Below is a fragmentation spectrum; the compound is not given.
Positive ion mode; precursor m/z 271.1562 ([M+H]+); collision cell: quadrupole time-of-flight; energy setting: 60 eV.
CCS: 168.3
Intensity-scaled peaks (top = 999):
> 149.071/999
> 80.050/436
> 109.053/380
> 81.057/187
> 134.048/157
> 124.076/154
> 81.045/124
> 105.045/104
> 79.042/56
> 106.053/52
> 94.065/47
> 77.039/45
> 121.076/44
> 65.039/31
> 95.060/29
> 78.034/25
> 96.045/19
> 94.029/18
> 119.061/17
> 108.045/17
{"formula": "C15H18N4O", "smiles": "CCc1cnccc1NC(=O)c1cc(C2CC2)n(C)n1"}
